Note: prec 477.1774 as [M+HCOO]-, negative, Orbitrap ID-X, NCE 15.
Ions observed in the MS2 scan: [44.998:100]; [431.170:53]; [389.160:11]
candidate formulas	C15H34FN4O3PS2 (-0.5 ppm), C23H28O8 (+1.8 ppm), C20H31F2N2O2PS (-4.6 ppm); 84 CHNOPSFCl formulas within 5 ppm
formula	C23H28O8
fragments	431.170 C23H27O8-; 389.160 C21H25O7-; 44.998 CHO2-
rdbe	10
np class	Terpenoids > Diterpenoids > Spongiane diterpenoids
smiles	COC(=O)C1CC(OC(C)=O)C(=O)C2C1(C)CCC1C(=O)OC(c3ccoc3)CC12C
name	Salvinorin A
main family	Lamiaceae
